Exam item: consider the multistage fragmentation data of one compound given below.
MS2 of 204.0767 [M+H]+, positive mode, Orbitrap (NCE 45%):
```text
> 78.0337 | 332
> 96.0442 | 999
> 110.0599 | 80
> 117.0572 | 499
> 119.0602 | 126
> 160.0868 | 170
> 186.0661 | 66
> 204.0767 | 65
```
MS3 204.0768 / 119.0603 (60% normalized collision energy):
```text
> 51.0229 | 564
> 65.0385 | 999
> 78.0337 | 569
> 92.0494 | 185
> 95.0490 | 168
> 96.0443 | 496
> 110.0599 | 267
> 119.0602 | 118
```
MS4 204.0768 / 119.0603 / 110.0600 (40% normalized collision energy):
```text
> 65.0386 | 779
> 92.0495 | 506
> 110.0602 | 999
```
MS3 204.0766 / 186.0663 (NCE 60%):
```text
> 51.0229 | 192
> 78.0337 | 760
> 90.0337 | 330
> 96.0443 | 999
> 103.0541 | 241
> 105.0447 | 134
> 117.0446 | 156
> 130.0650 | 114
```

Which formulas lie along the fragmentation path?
C10H10N3O2+, minus H2O gives C10H8N3O+
FORMULA	C10H9N3O2
SMILES	Cc1c(C(=O)O)cnn1-c1ccccn1
